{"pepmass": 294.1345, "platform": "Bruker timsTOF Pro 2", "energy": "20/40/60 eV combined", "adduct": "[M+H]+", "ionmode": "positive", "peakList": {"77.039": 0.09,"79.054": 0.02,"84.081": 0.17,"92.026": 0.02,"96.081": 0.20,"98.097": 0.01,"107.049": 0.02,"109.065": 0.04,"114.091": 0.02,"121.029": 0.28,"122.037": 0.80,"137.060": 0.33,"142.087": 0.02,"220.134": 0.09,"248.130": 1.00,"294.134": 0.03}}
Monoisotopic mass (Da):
293.1263
PRECURSOR_FORMULA:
C15H20NO5+
Are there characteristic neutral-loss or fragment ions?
77.039 = phenyl
What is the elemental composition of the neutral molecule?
C15H19NO5
Number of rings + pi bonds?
7
Structure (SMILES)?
COc1ccccc1OCC(=O)NC1(C(=O)O)CCCC1
